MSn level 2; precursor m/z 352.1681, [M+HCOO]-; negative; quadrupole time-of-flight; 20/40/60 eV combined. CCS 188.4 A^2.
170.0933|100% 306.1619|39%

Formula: C16H22FN3O2
Fragments: 306.1619 C16H21FN3O2-; 170.0933 C7H12N3O2-
Groups: lactam, urea, benzene ring, aryl fluoride
Smiles: Cc1cc(F)ccc1CCNC(=O)NC1CCC(=O)N(C)C1
